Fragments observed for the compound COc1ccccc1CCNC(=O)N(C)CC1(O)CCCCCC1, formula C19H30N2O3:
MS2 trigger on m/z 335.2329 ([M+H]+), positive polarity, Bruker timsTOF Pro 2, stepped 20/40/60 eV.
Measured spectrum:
|m/z|intensity|
|:---|:---|
|67.0542|14|
|77.0385|4|
|79.0541|8|
|81.0699|6|
|105.0700|9|
|107.0855|7|
|109.1013|29|
|135.0808|22|
|140.1438|66|
|166.1233|8|
|178.0855|3|
|317.2226|100|
